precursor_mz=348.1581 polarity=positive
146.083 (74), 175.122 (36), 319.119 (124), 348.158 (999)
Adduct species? [M+H]+. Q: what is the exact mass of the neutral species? 347.1513. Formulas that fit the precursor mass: C17H30ClNS2 (0.0 ppm), C17H22ClN5O (-1.3 ppm), C14H22F5NO3 (-3.3 ppm); 30 CHNOPSFCl formulas within 5 ppm. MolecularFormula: C17H22ClN5O. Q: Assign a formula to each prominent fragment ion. 319.119 C15H18ClN5O+, 175.122 C11H15N2+, 146.083 C9H10N2+. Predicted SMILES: Clc1c(C)nn(C)c1C(=O)NN=Cc1ccc(N(CC)CC)cc1. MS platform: Orbitrap ID-X. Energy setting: NCE 20%.
